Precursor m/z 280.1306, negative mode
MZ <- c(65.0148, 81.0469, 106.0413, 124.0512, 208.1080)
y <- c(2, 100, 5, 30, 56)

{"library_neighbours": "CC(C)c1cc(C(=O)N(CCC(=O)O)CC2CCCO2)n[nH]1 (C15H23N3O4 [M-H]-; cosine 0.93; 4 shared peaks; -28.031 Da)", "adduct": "[M-H]-", "formula": "C13H19N3O4", "groups": "carboxylic acid; amide; imidazole", "name": "3-[1-(2-methyl-1H-imidazol-4-yl)-N-[(oxolan-2-yl)methyl]formamido]propanoic acid", "smiles": "Cc1nc(C(=O)N(CCC(=O)O)CC2CCCO2)c[nH]1", "instrument": "Bruker timsTOF Pro 2", "collision_energy": "40 eV", "ccs": "166.0"}
